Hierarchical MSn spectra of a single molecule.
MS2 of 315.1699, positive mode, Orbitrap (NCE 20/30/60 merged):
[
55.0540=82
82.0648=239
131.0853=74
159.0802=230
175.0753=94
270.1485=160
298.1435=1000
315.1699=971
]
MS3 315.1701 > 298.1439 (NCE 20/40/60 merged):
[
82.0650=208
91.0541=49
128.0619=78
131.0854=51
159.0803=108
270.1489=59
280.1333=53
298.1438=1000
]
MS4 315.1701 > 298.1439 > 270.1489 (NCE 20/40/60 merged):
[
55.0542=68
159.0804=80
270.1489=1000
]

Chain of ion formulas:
C18H23N2O3+ -(H3N)-> C18H20NO3+ -(CO)-> C17H20NO2+
1. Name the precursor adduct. [M+H]+
2. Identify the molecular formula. C18H22N2O3
3. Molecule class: Coumarins and derivatives
4. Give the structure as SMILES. Cc1ccc2c(CN3CCC(C(N)=O)CC3)cc(=O)oc2c1C
